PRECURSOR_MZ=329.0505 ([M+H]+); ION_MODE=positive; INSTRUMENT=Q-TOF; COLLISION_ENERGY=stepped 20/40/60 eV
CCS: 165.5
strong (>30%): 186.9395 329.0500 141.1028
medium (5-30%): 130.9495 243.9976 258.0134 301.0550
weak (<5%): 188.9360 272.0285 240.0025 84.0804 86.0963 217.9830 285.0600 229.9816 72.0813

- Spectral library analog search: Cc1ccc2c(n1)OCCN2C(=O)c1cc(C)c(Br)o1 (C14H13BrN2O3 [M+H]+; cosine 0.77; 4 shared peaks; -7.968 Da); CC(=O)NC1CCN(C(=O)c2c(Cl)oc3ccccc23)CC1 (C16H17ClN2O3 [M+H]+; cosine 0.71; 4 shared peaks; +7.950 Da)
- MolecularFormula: C13H17BrN2O3
- Ion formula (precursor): C13H18BrN2O3+
- Translate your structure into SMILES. N1(C(=O)c2cc(C)c(Br)o2)CCCN(CC)C(=O)C1
